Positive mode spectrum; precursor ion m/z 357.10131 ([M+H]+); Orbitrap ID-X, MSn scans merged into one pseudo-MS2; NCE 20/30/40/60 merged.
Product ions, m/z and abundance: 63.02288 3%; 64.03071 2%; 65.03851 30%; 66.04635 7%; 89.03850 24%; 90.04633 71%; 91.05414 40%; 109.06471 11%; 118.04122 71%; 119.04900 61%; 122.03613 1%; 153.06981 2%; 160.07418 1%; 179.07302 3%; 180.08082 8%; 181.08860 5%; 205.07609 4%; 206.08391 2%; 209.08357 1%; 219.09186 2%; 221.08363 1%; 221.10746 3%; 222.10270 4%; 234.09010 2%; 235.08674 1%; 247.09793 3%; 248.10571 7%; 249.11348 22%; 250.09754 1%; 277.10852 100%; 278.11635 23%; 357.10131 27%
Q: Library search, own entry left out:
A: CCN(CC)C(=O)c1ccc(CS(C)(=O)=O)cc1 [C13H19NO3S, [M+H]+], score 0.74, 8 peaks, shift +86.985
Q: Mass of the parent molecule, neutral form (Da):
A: 356.0943
Q: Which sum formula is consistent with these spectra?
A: C17H16N4O3S
Q: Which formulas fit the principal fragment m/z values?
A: 277.10852 C16H13N4O+; 119.04900 C8H7O+; 118.04122 C8H6O+; 91.05414 C7H7+; 90.04633 C7H6+
Q: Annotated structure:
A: CS(=O)(=O)Cc1ccc(C(=O)Nc2cccc(-c3ncn[nH]3)c2)cc1
